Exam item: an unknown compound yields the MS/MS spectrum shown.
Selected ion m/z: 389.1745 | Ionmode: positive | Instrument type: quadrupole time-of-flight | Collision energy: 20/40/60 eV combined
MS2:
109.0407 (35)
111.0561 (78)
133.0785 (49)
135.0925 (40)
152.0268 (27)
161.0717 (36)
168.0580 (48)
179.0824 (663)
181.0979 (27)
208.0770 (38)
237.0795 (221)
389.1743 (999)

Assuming [M+H]+, what neutral mass results? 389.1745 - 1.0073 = 388.1672 Da.
Taking C20H25ClN4O2 from the 107 candidates at 10 ppm (+1.6 ppm error, RDBE 10).
Annotated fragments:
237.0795 C12H14ClN2O+, loss of C8H12N2O
179.0824 C9H11N2O2+, loss of C11H15ClN2
168.0580 C9H11ClN+, loss of C11H15N3O2
135.0925 C8H11N2+, loss of C12H15ClN2O2
111.0561 C5H7N2O+, loss of C15H19ClN2O
Best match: Cc1ccc(Cl)cc1N1CCN(C(=O)C2CCOC2c2nccn2C)CC1 [C20H25ClN4O2]
